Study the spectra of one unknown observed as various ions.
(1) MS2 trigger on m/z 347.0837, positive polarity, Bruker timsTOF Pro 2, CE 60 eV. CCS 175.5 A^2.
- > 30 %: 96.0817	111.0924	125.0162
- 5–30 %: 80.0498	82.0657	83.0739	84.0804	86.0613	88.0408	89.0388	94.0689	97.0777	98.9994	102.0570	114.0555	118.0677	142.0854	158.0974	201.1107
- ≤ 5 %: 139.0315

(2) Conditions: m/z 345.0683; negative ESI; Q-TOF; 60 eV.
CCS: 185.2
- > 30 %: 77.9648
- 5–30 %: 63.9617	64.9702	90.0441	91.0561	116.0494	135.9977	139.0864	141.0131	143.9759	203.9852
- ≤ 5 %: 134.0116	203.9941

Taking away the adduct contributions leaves 346.0764 from 347.0837 as [M+H]+, 346.0756 from 345.0683 as [M-H]-.
Which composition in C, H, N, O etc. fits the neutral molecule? C14H19ClN2O4S. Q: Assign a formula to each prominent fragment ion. from the [M-H]- precursor, 141.0131 C5H5N2OS-, 91.0561 C7H7-, 77.9648 NO2S-, 64.9702 HO2S-, 63.9617 O2S-. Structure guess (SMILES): Cc1cccc(Cl)c1S(=O)(=O)NC1CCN(CC(=O)O)CC1.
